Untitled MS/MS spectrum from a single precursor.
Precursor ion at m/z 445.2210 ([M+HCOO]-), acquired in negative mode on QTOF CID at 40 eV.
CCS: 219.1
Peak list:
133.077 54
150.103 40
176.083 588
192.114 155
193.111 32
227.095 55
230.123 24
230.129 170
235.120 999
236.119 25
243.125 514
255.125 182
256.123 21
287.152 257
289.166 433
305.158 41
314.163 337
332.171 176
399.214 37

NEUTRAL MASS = 400.2223
PRECURSOR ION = C21H29N6O5-
FRAGMENTS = 314.163 C16H20N5O2-; 289.166 C15H21N4O2-; 287.152 C15H19N4O2-; 255.125 C14H15N4O-; 243.125 C13H15N4O-; 235.120 C11H15N4O2-; 230.129 C13H16N3O-; 176.083 C9H10N3O-
FORMULA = C20H28N6O3
RDBE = 10
GROUPS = amide, pyrazole
SMILES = CC(C)C(NC(=O)c1cnn2c1CC(CNC(C)=O)CC2)c1nc(C2CC2)no1
